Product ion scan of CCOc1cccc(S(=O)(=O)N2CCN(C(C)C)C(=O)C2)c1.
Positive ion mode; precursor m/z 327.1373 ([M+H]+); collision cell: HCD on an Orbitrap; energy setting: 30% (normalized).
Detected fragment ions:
strong, 30-100%: 257.095 | medium, 5-30%: 299.143 139.075 242.085 228.069 86.096 99.055 141.102 169.032 285.091 185.027 44.049 239.085 | weak, 0-5%: 83.060 121.065 327.138
